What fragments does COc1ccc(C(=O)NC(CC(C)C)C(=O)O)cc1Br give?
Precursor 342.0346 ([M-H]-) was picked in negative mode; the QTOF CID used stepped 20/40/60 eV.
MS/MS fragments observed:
strong (>30%): 78.9193 [Br-] 342.0348 [C14H17BrNO4-]
medium (5-30%): 188.1079 [C12H14NO-] 298.0445 [C13H17BrNO2-]
weak (<5%): 190.1236 [C12H16NO-] 218.1177 [C13H16NO2-]
Ion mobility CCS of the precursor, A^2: 179.6
